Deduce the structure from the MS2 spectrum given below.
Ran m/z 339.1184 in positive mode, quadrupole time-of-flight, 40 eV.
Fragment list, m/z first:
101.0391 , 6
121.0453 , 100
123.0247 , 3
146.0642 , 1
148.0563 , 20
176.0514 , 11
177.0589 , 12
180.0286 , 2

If [M+H]+ is correct, the neutral compound is 339.1184 - 1.0073 = 338.1111 Da.
Taking C16H19FN2O3S from the 80 candidates at 10 ppm (+3.2 ppm error, RDBE 8).
Candidate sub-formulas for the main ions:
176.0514 C10H7FNO+, loss of C6H13NO2S
148.0563 C9H7FN+, loss of C7H13NO3S
Substructure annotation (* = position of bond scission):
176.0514 *Cc1coc(-c2ccc(F)cc2)n1
Everything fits 2-{[2-(4-fluorophenyl)-1,3-oxazol-4-yl]methanesulfinyl}-N-propylpropanamide, C16H19FN2O3S, SMILES CCCNC(=O)C(C)S(=O)Cc1coc(-c2ccc(F)cc2)n1.
Stereo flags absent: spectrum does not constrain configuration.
